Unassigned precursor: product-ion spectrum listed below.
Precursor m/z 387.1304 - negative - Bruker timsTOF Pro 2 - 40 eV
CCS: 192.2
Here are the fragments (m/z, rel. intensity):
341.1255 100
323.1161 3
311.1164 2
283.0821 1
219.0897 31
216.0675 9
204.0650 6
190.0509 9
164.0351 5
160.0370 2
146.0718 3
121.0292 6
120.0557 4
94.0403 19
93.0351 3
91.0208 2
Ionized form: [M+HCOO]-. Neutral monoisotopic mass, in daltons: 342.1328. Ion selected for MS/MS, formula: C18H19N4O6-. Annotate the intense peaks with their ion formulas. 341.1255 C17H17N4O4-, 219.0897 C10H11N4O2-, 94.0403 C4H4N3-. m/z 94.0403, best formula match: C4H4N3-. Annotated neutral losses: CH2O2 (formic acid from the adduct) to 341.1255. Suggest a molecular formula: C17H18N4O4. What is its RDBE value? 11. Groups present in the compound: amide; benzene ring; pyrimidine. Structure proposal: O=C(NC1CCOCC1Nc1ccncn1)c1ccc2c(c1)OCO2.
